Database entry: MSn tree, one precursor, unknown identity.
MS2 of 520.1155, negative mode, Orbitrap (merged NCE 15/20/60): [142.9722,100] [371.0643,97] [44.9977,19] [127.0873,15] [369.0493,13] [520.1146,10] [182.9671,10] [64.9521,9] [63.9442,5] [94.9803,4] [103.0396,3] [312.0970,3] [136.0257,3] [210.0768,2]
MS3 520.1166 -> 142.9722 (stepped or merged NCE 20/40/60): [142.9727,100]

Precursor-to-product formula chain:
C21H31ClN3O4S3- -(C15H27N3O4S2)-> C6H4ClS-
ADDUCT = [M+HCOO]-
FORMULA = C20H30ClN3O2S3
SMILES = CN(C)CCSSCCNC(=O)C1CCN(C(=O)CSc2ccc(Cl)cc2)CC1
NAME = 6H05
